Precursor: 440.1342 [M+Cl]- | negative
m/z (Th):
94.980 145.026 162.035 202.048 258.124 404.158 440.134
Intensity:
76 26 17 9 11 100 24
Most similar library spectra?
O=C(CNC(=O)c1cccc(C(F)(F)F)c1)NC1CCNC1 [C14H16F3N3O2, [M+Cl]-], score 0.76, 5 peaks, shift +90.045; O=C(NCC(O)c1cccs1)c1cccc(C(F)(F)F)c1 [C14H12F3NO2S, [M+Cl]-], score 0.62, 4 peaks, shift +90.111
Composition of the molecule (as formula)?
C21H22F3N3O2
Label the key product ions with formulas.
404.158 C21H21F3N3O2-; 202.048 C9H7F3NO-; 145.026 C7H4F3-
Neutral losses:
ClH (hydrogen chloride) to 404.158
Q: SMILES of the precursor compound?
O=C(CNC(=O)c1cccc(C(F)(F)F)c1)NC1CCN(Cc2ccccc2)C1
Instrument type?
Orbitrap ID-X
Energy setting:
stepped or merged NCE 15/20/30/60
